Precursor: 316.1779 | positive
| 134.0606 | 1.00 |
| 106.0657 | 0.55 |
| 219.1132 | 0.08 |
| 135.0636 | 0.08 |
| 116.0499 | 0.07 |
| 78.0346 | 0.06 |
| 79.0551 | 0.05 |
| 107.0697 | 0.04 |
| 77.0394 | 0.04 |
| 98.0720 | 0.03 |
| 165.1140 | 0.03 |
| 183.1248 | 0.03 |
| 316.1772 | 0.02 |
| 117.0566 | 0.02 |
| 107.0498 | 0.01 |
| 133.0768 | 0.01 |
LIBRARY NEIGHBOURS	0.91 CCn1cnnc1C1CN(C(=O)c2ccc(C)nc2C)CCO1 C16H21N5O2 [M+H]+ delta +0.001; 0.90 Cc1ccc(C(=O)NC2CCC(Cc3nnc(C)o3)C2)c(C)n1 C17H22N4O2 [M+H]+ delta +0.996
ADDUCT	[M+H]+
FORMULA	C16H21N5O2
SMILES	CCc1cnccc1C(=O)N1CCOC(c2nncn2CC)C1
NAME	2-(4-ethyl-4H-1,2,4-triazol-3-yl)-4-(3-ethylpyridine-4-carbonyl)morpholine
INSTRUMENT	Bruker timsTOF Pro 2
COLLISION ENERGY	40 eV
CCS	173.3
